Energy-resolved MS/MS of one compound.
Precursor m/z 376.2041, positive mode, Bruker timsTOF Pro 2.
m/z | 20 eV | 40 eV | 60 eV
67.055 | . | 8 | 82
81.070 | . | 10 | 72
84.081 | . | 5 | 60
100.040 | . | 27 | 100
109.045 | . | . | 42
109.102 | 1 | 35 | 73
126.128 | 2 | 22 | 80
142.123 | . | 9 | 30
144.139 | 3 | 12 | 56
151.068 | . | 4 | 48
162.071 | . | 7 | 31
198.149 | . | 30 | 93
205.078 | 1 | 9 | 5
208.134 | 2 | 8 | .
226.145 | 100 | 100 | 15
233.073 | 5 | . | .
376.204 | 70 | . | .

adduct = [M+H]+
formula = C20H26FN3O3
smiles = CCC1(CO)CCN(C(=O)CCc2nc(-c3ccc(F)c(C)c3)no2)CC1
